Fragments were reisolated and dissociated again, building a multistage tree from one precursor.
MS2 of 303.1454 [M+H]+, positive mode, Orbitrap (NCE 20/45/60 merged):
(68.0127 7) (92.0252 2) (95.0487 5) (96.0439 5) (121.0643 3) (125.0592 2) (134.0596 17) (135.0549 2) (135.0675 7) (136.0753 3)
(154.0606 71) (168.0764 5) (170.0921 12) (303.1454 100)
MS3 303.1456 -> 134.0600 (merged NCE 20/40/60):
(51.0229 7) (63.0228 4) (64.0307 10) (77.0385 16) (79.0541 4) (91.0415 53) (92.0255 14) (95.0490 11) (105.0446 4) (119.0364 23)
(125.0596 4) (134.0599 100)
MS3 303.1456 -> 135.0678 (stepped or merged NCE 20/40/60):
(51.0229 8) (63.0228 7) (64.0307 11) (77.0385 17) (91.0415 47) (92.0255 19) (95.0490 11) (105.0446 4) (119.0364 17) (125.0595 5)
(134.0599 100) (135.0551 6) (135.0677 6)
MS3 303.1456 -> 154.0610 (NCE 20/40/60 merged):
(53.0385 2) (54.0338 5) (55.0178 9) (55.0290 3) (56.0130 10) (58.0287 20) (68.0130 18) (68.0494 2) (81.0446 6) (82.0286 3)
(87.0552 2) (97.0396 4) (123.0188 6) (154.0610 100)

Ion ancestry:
C15H19N4O3+ -(C7H11N3O2)-> C8H8NO+
C15H19N4O3+ -(C7H10N3O2)-> C8H9NO+
C15H19N4O3+ -(C9H11NO)-> C6H8N3O2+
What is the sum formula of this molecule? C15H18N4O3. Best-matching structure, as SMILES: CCN(N=Cc1ccc(OC)cc1)c1cc(=O)n(C)c(=O)[nH]1.
